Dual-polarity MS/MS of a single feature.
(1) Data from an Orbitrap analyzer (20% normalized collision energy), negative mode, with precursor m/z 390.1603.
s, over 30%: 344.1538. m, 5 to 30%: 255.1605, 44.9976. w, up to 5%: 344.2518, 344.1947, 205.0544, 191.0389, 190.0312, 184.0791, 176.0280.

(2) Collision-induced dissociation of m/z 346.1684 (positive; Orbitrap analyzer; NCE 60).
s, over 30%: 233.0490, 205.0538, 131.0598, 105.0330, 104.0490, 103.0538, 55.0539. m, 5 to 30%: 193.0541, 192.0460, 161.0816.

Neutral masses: 345.1621 from 390.1603 as [M+HCOO]-; 345.1611 from 346.1684 as [M+H]+.
{"formula": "C17H23N5OS", "fragments": "from the [M+H]+ precursor, 233.0490 C10H9N4OS+, 205.0538 C9H9N4S+, 105.0330 C7H5O+, 104.0490 C7H6N+, 55.0539 C4H7+", "smiles": "CC1CCCCC1NC(=O)CSc1nnc(-c2ccccc2)n1N"}
